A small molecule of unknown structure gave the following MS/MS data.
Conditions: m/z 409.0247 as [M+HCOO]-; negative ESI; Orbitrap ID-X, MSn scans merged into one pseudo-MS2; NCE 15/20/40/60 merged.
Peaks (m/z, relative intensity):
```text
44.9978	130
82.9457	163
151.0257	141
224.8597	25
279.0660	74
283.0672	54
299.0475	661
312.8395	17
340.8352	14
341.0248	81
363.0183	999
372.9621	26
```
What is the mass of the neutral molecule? 364.0279. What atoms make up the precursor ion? C13H21Cl4N2O4-. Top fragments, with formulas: 363.0183 C12H19Cl4N2O2-, 299.0475 C11H18Cl3N2O-, 279.0660 C11H17Cl2N2O2-, 82.9457 CHCl2-. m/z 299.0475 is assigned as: C11H18Cl3N2O-. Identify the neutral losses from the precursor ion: CH2O2 (formic acid from the adduct) to 363.0183. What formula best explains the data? C12H20Cl4N2O2. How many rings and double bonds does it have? 2. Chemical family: Organic acids and derivatives > Carboxylic acids and derivatives > Carboxylic acid derivatives. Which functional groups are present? amide, long alkyl chain. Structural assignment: O=C(NCCCCCCCCNC(=O)C(Cl)Cl)C(Cl)Cl.
